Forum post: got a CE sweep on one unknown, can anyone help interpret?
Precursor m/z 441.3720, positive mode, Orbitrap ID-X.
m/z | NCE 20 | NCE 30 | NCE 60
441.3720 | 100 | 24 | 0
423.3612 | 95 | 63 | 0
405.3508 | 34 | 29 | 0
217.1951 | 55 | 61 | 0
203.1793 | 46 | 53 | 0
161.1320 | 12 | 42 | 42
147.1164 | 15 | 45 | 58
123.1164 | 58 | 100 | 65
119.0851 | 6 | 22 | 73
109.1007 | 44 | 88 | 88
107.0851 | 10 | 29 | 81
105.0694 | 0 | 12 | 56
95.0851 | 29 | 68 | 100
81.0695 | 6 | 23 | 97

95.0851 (C7H11+) becomes the base peak at high energy, while 441.3720 (C30H49O2+) holds that role at low energy.
Adduct: [M+H-2H2O]+. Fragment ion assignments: 423.3612 C30H47O+; 405.3508 C30H45+; 217.1951 C16H25+; 203.1793 C15H23+; 161.1320 C12H17+; 147.1164 C11H15+; 123.1164 C9H15+; 119.0851 C9H11+. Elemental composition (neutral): C30H52O4. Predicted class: Lipids and lipid-like molecules > Prenol lipids > Triterpenoids. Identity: Protopanaxatriol. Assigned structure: CC(C)=CCCC(C)(O)C1CCC2(C)C1C(O)CC1C3(C)CCC(O)C(C)(C)C3C(O)CC12C.
